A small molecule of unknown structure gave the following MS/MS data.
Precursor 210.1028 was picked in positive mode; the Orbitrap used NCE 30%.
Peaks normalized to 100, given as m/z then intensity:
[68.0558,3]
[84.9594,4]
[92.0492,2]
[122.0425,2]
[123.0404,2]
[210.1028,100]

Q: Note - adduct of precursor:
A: [M+H]+
Q: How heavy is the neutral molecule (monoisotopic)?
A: 209.0953
Q: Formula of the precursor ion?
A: C13H12N3+
Q: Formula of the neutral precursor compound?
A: C13H11N3
Q: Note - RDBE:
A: 10
Q: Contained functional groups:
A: aniline nitrogen, benzene ring, imidazole
Q: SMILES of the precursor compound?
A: Nc1ccccc1-c1nc2ccccc2[nH]1
